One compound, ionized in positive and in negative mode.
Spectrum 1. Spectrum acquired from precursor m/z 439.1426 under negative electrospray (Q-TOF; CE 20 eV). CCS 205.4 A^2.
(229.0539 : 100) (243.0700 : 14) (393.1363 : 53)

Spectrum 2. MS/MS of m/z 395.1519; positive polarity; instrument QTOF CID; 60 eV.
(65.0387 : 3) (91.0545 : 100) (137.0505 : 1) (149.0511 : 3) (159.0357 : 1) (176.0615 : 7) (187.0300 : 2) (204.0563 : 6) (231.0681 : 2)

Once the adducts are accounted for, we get 394.1444 from 439.1426 as [M+HCOO]-; 394.1446 from 395.1519 as [M+H]+.
{"formula": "C21H19FN4O3", "fragments": "from the [M+HCOO]- precursor, 393.1363 C21H18FN4O3-; 243.0700 C12H8FN4O-; 229.0539 C11H6FN4O-", "smiles": "O=c1c2cnn(-c3ccc(F)cc3)c2ncn1CC(O)COCc1ccccc1"}
